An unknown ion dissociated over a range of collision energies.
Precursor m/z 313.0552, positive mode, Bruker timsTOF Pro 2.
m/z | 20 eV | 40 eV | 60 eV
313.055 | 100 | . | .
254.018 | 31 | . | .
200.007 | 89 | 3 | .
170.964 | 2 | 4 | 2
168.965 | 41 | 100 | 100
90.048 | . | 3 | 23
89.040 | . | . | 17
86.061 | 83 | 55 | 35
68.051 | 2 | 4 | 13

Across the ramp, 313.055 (C13H18BrN2O2+) is the base peak at the low end and 168.965 (C7H6Br+) at the high end.
1. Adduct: [M+H]+
2. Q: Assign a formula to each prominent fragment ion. 254.018 C11H13BrNO+, 200.007 C8H11BrN+, 168.965 C7H6Br+, 90.048 C7H6+, 89.040 C7H5+, 86.061 C4H8NO+, 68.051 C4H6N+
3. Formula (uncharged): C13H17BrN2O2
4. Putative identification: N-[(4-bromophenyl)methyl]-4-hydroxy-N-methylpyrrolidine-2-carboxamide
5. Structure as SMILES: CN(Cc1ccc(Br)cc1)C(=O)C1CC(O)CN1
